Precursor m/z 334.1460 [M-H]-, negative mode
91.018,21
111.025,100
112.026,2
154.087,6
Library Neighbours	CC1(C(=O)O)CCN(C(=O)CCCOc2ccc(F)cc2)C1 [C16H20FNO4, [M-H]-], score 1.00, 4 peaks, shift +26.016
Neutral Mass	335.1533
Formula	C18H22FNO4
Rdbe	8
Smiles	O=C(O)C1CC12CCN(C(=O)CCCOc1cccc(F)c1)CC2
Instrument	Bruker timsTOF Pro 2
Collision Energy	60 eV
Ccs	193.2
